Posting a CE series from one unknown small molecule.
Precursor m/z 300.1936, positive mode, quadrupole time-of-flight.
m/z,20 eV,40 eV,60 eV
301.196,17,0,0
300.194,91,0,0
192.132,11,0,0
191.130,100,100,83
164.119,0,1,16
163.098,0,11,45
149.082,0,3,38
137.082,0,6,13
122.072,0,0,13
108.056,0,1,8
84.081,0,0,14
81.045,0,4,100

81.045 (C4H5N2+) becomes the base peak at high energy, while 191.130 (C10H15N4+) holds that role at low energy.
Question: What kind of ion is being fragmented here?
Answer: [M+H]+
Question: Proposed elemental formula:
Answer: C15H21N7
Question: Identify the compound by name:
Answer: N-methyl-6-(2-{[(2-methylpyrimidin-4-yl)amino]methyl}pyrrolidin-1-yl)pyrimidin-4-amine
Question: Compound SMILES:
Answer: Cc1nccc(NCC2CCCN2c2cc(NC)ncn2)n1
